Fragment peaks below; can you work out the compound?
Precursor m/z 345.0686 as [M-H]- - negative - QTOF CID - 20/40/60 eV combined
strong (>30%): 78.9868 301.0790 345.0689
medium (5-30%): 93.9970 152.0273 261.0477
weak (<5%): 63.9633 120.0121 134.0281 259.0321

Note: [M-H]- assumed; M = 345.0686 + 1.0073 = 346.0759 Da.
115 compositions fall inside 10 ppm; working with C14H19ClN2O4S (+1.4 ppm; RDBE 6).
Assign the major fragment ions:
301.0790 C13H18ClN2O2S-, loss of carbon dioxide (CO2)
261.0477 C10H14ClN2O2S-, loss of C4H4O2
259.0321 C10H12ClN2O2S-, loss of C4H6O2
152.0273 C8H7ClN-, loss of C6H11NO4S
120.0121 C3H6NO2S-, loss of C11H12ClNO2
93.9970 CH4NO2S-, loss of C13H14ClNO2
78.9868 CH3O2S-, loss of C13H15ClN2O2
The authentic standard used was 3-chloro-2-{[(3R)-4-methanesulfonyl-3-methylpiperazin-1-yl]methyl}benzoic acid, C14H19ClN2O4S, SMILES CS(=O)(=O)N1CCN(Cc2c(Cl)cccc2C(=O)O)CC1C.
